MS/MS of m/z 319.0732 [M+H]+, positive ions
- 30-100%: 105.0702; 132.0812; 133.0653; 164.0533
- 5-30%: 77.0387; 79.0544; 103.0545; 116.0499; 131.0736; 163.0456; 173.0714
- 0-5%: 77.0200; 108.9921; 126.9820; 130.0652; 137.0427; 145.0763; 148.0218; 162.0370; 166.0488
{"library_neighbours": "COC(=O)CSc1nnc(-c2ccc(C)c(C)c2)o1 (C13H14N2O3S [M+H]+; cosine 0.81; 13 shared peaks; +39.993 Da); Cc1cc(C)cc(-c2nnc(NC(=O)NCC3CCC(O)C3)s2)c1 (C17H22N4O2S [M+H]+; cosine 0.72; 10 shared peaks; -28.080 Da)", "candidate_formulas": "C13H13F3N2O2S (+3.0 ppm), C9H20FN2O3PS2 (+7.0 ppm), C10H20ClO7P (+7.6 ppm), C10H17F3N2O2S2 (-7.6 ppm); 82 CHNOPSFCl formulas within 10 ppm", "formula": "C13H13F3N2O2S", "groups": "alcohol, thioether, benzene ring, trifluoromethyl", "smiles": "Cc1ccc(-c2nnc(SCC(O)C(F)(F)F)o2)cc1C", "instrument": "Bruker timsTOF Pro 2", "collision_energy": "40 eV", "ccs": "169.7"}
